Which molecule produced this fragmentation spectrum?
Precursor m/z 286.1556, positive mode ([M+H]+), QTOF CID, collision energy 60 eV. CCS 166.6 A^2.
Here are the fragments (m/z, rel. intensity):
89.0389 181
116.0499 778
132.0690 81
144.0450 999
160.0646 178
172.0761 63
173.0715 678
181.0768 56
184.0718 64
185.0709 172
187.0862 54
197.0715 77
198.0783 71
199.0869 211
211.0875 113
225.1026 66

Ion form [M+H]+; neutral M computed as 286.1556 - 1.0073 = 285.1483.
Entry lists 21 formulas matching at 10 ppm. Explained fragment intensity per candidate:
C7H21FN7O2P +1.7 ppm, 88%
C16H19N3O2 +2.1 ppm, 98%
C8H23N5O4S +4.4 ppm, 67%
C11H20ClN7 +5.1 ppm, 69%
C9H16FN9O +7.5 ppm, 72%
C16H19N3O2 was retained as the molecular formula: +2.1 ppm, RDBE 9, best fragment agreement.
MS2 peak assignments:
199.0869 C12H11N2O+, loss of C4H9NO
173.0715 C10H9N2O+, loss of C6H11NO
160.0646 C9H8N2O+, loss of C7H12NO
144.0450 C9H6NO+, loss of C7H14N2O
116.0499 C8H6N+, loss of C8H14N2O2
Putative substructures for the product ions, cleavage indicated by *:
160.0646 *N(*)c1ccc2cccc(O)c2n1
144.0450 *c1ccc2cccc(O)c2n1
Formula C16H19N3O2 - structure CNC(=O)C1CCN(c2ccc3cccc(O)c3n2)CC1.
